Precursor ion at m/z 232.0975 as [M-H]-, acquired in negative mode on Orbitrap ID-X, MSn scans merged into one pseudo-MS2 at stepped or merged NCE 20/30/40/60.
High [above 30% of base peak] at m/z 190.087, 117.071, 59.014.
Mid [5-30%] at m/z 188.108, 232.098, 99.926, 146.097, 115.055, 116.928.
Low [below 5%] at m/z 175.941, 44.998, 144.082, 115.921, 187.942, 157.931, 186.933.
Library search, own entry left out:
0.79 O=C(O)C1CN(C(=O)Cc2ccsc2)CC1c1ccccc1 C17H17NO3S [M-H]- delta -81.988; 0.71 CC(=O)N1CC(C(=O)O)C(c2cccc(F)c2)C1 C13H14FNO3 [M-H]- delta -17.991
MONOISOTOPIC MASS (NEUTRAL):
233.1052
Provide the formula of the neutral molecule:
C13H15NO3
Give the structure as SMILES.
CC(=O)N1CCc2ccccc2C1CC(=O)O
